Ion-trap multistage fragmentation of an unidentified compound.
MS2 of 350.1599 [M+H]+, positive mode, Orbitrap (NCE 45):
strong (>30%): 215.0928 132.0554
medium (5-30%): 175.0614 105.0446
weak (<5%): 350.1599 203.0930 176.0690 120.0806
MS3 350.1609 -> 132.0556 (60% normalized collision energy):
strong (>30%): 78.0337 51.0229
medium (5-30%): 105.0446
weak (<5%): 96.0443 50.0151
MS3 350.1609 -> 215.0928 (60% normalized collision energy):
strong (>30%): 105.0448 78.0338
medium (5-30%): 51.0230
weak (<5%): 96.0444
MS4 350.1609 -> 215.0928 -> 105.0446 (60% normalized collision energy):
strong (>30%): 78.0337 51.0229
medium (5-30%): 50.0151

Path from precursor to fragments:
C19H20N5O2+ -(C12H14N2O2)-> C7H6N3+
C19H20N5O2+ -(C8H9NO)-> C11H11N4O+
1. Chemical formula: C19H19N5O2
2. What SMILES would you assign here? Cc1ccccc1NC(=O)Cn1nc(-c2cccnc2)n(C2CC2)c1=O
